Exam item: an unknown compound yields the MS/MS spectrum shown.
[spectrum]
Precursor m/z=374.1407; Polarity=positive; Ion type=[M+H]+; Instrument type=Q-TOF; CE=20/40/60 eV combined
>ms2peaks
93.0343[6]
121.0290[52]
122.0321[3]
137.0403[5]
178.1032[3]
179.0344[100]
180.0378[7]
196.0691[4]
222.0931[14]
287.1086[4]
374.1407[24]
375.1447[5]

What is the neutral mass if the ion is [M+H]+? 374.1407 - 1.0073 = 373.1334 Da.
The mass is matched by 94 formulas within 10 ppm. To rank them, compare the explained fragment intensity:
C18H22F3NO2S +2.9 ppm, 97%
C12H19N7O7 -3.1 ppm, 97%
C16H19N7O2S +3.6 ppm, 97%
C20H20FNO5 +2.3 ppm, 96%
Coverage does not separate C20H20FNO5 from C12H19N7O7; the formula is C20H20FNO5 (+2.3 ppm, RDBE 11).
MS2 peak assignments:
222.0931 C12H13FNO2+, loss of C8H8O3
179.0344 C9H7O4+, loss of C11H14FNO
137.0403 C8H6FO+, loss of C12H15NO4
121.0290 C7H5O2+, loss of C13H16FNO3
Bond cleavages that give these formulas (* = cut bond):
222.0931 *C(=O)N1CCOC(c2ccc(F)c(C)c2)C1
179.0344 *C(=O)c1ccc(OCC(=O)O)cc1
137.0403 *OC(*)c1ccc(F)c(C)c1
121.0290 *Oc1ccc(C(*)=O)cc1
Annotation: Cc1cc(C2CN(C(=O)c3ccc(OCC(=O)O)cc3)CCO2)ccc1F, C20H20FNO5
